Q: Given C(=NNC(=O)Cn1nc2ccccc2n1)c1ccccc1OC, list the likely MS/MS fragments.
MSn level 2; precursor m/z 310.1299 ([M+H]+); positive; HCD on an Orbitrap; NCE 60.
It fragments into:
107.0488 100
121.0646 96
134.0598 90
163.0866 80
119.0489 79
91.0539 63
95.0488 62
79.0539 51
106.0649 47
120.0555 42
120.0442 38
149.0708 34
118.0411 30
119.0600 29
161.0596 27
104.0492 27
105.0445 25
105.0696 23
121.0522 22
65.0383 22
